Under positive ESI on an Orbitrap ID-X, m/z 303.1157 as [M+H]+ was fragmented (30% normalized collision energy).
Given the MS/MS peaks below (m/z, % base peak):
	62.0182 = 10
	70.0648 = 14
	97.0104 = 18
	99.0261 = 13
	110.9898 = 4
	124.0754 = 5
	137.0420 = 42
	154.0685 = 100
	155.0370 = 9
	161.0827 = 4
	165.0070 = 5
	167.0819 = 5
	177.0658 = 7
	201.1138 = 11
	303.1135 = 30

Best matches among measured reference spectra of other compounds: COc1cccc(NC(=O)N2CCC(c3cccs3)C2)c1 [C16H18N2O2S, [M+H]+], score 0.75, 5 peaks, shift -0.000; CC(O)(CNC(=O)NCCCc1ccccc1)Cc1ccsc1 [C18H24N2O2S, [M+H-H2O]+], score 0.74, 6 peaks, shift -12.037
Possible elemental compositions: C13H22ClF3S (+0.5 ppm), C16H18N2O2S (-1.6 ppm), C11H21F3N2S2 (-4.6 ppm); 25 CHNOPSFCl formulas within 5 ppm
Identify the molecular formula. C16H18N2O2S
Total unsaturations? 9
Propose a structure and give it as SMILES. COc1cccc(NC(=O)NCC2(c3cccs3)CC2)c1
